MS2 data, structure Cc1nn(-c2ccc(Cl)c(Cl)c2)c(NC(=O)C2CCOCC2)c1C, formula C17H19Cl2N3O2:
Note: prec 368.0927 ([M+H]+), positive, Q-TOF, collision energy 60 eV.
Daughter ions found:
strong (> 30 %): [179.0383,180.0453,197.9878,199.9903,256.0409 [C11H12Cl2N3+]]
medium (5–30 %): [144.9612 [C6H3Cl2+],145.0780,153.0349,159.9720,185.9881,188.0038,200.9982]
CCS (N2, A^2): 185.8
